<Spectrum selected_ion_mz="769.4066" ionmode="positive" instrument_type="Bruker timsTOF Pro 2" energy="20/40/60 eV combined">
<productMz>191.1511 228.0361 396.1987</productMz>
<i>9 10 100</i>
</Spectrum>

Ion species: [2M+Na]+
Formula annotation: C17H26F3N5O
Main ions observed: 396.1987 C17H26F3N5NaO+, 191.1511 C10H20N2Na+
Candidate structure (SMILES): Cc1cc(NC(=O)N2CCC(N3CCCCC3)CC2)nn1CC(F)(F)F
